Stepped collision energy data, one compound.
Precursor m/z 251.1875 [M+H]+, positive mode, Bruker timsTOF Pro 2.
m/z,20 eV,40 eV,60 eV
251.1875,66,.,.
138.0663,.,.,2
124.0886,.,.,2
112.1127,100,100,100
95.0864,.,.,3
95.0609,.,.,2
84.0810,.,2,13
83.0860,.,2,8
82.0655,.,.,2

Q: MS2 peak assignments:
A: 112.1127 C7H14N+, 84.0810 C5H10N+
Q: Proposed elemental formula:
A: C13H22N4O
Q: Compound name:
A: N-(1,3-dimethyl-1H-pyrazol-5-yl)-2-(2-methylpiperidin-1-yl)acetamide
Q: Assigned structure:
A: Cc1cc(NC(=O)CN2CCCCC2C)n(C)n1
